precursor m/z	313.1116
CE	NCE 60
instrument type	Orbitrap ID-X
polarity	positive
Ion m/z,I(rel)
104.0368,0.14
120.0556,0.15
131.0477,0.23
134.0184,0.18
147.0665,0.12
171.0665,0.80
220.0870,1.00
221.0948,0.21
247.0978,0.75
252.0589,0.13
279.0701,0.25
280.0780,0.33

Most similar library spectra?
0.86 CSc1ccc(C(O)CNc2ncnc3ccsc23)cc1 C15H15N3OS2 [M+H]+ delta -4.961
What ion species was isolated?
[M+H]+
Formula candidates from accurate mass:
C8H17F5N4OS (0.0 ppm), C16H16N4OS (-0.5 ppm), C11H19F2N2O4P (-2.3 ppm), C13H14F2N4O3 (+3.0 ppm), C11H20O10 (-4.2 ppm); 26 CHNOPSFCl formulas within 5 ppm
Neutral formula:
C16H16N4OS
Main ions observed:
280.0780 C15H12N4S+, 279.0701 C15H11N4S+, 247.0978 C15H11N4+, 171.0665 C9H7N4+, 131.0477 C7H5N3+
functional_groups:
alcohol; thioether; benzene ring; pyridine; pyrimidine
What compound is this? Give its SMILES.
c1cc(SC)ccc1C(O)CNc1ncnc2ncccc12
